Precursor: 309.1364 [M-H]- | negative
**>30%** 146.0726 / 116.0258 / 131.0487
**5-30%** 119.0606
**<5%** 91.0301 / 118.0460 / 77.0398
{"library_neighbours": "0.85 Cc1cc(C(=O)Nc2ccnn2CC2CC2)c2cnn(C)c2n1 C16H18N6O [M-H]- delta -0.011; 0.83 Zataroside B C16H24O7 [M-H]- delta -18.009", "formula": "C17H18N4O2", "fragments": "146.0726 C8H8N3-, 131.0487 C9H7O-", "smiles": "Cc1cc(C(=O)NC(CO)c2ccccc2)c2cnn(C)c2n1", "name": "N-(2-hydroxy-1-phenylethyl)-1,6-dimethyl-1H-pyrazolo[3,4-b]pyridine-4-carboxamide", "instrument": "Bruker timsTOF Pro 2", "collision_energy": "60 eV", "ccs": "179.4"}
